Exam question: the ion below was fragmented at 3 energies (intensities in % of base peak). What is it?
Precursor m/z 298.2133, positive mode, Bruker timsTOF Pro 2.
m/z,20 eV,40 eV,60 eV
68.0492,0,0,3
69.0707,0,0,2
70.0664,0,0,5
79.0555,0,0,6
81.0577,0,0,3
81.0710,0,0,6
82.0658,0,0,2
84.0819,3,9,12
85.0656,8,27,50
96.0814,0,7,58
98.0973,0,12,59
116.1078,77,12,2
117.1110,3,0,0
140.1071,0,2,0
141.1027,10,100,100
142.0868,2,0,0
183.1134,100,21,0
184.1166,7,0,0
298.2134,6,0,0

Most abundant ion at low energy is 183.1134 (C9H15N2O2+); at high energy it is 141.1027 (C7H13N2O+).
Q: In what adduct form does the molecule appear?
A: [M+H]+
Q: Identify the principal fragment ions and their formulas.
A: 183.1134 C9H15N2O2+; 141.1027 C7H13N2O+; 116.1078 C6H14NO+; 98.0973 C6H12N+; 96.0814 C6H10N+; 85.0656 C5H9O+; 84.0819 C5H10N+
Q: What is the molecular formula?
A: C15H27N3O3
Q: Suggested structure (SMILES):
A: CN(C(=O)NCC1CCCN(C(C)=O)C1)C1CC(OC)C1
